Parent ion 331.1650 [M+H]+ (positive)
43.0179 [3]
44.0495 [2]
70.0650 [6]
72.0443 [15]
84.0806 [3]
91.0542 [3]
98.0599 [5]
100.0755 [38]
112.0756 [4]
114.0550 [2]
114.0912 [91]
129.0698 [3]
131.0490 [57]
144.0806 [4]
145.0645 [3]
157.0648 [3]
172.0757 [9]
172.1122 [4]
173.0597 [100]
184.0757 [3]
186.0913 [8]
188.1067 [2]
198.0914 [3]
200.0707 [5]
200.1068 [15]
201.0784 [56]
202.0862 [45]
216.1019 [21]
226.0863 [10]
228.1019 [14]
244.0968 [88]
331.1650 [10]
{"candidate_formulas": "C18H22N2O4 (-0.7 ppm), C18H28ClFS (-2.1 ppm), C18H25ClF2O (+4.6 ppm); 23 CHNOPSFCl formulas within 5 ppm", "formula": "C18H22N2O4", "fragments": "244.0968 C14H14NO3+; 201.0784 C12H11NO2+; 173.0597 C11H9O2+; 131.0490 C9H7O+; 114.0912 C6H12NO+", "smiles": "CC(=O)C1=C(O)C(=O)N(CCN2CCOCC2)C1c1ccccc1", "name": "4-Acetyl-3-hydroxy-1-(2-morpholin-4-yl-ethyl)-5-phenyl-1,5-dihydro-pyrrol-2-one", "instrument": "Orbitrap ID-X", "collision_energy": "45% (normalized)"}
